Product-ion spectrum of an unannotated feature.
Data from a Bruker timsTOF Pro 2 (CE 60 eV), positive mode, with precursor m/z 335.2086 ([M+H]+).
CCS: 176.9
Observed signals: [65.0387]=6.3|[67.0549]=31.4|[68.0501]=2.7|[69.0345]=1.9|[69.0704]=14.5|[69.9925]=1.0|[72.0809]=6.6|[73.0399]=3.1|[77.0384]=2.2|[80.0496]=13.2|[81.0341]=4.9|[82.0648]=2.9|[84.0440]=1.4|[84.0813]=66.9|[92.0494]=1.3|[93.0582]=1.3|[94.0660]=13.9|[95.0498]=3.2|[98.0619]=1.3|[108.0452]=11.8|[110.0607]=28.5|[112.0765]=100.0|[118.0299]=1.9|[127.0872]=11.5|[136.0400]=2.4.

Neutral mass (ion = [M+H]+): 335.2086 - 1.0073 = 334.2013 Da.
Neutral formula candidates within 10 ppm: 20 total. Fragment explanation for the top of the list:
C10H26N10OS +0.4 ppm, 99%
C17H26N4O3 +2.5 ppm, 100%
C22H26N2O -9.5 ppm, 99%
Although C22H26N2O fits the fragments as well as C17H26N4O3 does, the formula is C17H26N4O3 (+2.5 ppm, RDBE 7).
Formulas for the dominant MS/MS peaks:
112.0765 C6H10NO+, loss of C11H17N3O2
110.0607 C6H8NO+, loss of C11H19N3O2
84.0813 C5H10N+, loss of C12H17N3O3; tetrahydropyridinium (piperidine type)
69.0704 C5H9+, loss of C12H18N4O3
67.0549 C5H7+, loss of C12H20N4O3
Output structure NC(=O)C1CCN(C(=O)NCC(c2ccco2)N2CCCC2)CC1, formula C17H26N4O3.
